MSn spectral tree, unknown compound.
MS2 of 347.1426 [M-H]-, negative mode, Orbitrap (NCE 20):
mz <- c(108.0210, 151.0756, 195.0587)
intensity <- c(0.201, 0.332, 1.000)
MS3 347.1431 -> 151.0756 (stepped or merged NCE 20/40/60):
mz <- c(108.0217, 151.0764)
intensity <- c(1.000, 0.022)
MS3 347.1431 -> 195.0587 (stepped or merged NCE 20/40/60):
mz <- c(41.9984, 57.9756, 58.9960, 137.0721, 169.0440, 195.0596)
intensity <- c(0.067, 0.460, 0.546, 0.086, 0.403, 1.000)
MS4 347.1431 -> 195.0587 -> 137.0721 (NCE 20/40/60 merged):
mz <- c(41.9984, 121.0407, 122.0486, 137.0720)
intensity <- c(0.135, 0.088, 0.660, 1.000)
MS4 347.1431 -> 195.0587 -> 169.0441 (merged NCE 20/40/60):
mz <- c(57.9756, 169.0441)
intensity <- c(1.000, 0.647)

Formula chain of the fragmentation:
C18H23N2O3S- -(C9H12N2OS)-> C9H11O2-
C18H23N2O3S- -(C9H12O2)-> C9H11N2OS- -(C2H2S)-> C7H9N2O-
C18H23N2O3S- -(C9H12O2)-> C9H11N2OS- -(C2H2)-> C7H9N2OS-
FORMULA: C18H24N2O3S
SMILES: S(CCOc1ccc(OC(C)C)cc1)c1nc(=O)c(CC)c(C)[nH]1
